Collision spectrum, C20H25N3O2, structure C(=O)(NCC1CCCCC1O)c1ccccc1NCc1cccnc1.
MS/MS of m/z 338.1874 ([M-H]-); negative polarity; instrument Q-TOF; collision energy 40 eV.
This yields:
ProductMz | 78.0349 | 97.0658 | 103.0300 | 145.0407 | 147.0565 | 181.0771 | 183.0928 | 207.0798 | 208.0879 | 209.0728 | 226.0986 | 338.1871
relative abundance | 41 | 9 | 10 | 22 | 12 | 30 | 19 | 8 | 78 | 100 | 26 | 19
Collision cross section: 186.7
